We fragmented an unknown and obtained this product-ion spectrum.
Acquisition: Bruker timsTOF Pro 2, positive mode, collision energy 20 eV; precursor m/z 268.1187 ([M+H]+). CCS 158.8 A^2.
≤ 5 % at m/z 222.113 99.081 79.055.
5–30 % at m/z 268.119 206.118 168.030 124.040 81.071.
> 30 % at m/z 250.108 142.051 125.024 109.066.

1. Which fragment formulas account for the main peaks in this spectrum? 250.108 C13H16NO4+, 142.051 C6H8NO3+, 125.024 C6H5O3+, 109.066 C7H9O+, 81.071 C6H9+
2. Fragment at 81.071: C6H9+
3. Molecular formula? C13H17NO5
4. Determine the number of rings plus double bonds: 6
5. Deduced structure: O=C(O)c1occc1CNC(=O)C1(O)CCCCC1
6. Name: 3-{[(1-hydroxycyclohexyl)formamido]methyl}furan-2-carboxylic acid
